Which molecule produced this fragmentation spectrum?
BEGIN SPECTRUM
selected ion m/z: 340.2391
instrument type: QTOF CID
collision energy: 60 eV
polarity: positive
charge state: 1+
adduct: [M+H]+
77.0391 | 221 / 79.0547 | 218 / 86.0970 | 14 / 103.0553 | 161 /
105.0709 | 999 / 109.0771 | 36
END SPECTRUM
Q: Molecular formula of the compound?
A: C21H29N3O
Q: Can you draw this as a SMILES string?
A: Cc1ccc(Cn2nc(C)c(CCC(=O)N3CCCCC3)c2C)cc1
